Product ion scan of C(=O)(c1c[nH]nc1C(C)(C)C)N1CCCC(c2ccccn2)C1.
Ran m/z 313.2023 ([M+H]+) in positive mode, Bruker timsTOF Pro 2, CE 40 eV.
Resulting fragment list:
Mass	intensity
95.0243	4
106.0655	3
134.0966	23
136.0635	5
151.0871	100
163.1233	31
189.1025	2
